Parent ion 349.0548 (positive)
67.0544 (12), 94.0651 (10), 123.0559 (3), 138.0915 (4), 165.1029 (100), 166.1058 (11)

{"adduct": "[M+H]+", "formula": "C16H17BrN2O2", "fragments": "165.1029 C9H13N2O+; 94.0651 C6H8N+; 67.0544 C5H7+", "groups": "amide; nitrile; benzene ring; aryl bromide", "smiles": "N#CC1(C(=O)N2CCOc3ccc(Br)cc3C2)CCCC1", "instrument": "Bruker timsTOF Pro 2", "collision_energy": "stepped 20/40/60 eV", "ccs": "173.4"}
